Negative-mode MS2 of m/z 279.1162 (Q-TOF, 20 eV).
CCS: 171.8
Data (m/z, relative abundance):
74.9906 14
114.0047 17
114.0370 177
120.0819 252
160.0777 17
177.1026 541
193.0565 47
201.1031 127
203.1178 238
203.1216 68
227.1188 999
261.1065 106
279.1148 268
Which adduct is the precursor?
[M-H]-
Candidate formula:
C14H20N2O2S
Which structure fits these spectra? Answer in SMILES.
CCc1cccc(NC(=O)CN2CCS(=O)CC2)c1
